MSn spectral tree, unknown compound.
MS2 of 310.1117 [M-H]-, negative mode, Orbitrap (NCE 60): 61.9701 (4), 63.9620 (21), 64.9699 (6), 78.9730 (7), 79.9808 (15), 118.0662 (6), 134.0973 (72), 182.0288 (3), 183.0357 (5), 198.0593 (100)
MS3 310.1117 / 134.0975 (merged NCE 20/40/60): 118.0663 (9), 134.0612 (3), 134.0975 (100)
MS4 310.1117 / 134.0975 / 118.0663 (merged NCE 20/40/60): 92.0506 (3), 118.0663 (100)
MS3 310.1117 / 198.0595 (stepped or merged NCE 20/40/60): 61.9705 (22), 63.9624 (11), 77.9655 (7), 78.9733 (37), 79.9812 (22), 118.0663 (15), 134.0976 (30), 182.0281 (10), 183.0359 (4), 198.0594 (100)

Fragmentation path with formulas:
C15H20NO4S-, minus C6H8O2 gives C9H12NO2S-
Q: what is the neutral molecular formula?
C15H21NO4S
Deduced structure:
C1(NS(=O)(=O)c2ccc(C(C)C)cc2)CCC(C(=O)O)C1
Proposed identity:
rac-(1R,3S)-3-[4-(propan-2-yl)benzenesulfonamido]cyclopentane-1-carboxylic acid
